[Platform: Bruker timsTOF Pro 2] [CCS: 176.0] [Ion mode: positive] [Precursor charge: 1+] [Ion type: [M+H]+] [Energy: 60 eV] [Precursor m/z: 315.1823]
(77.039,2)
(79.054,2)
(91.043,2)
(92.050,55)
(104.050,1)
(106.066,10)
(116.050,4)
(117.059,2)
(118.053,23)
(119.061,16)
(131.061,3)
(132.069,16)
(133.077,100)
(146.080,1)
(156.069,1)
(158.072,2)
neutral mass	314.1743
precursor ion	C17H23N4O2+
fragments	133.077 C8H9N2+; 132.069 C8H8N2+; 119.061 C7H7N2+; 118.053 C7H6N2+; 92.050 C6H6N+
diagnostic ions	77.039 = phenyl
formula	C17H22N4O2
rdbe	9
groups	lactam, aniline nitrogen, benzene ring
smiles	c1(CN2CC(C)C(=O)Nc3ccccc32)noc(C(C)(C)C)n1
name	5-[(5-tert-butyl-1,2,4-oxadiazol-3-yl)methyl]-3-methyl-2,3,4,5-tetrahydro-1H-1,5-benzodiazepin-2-one
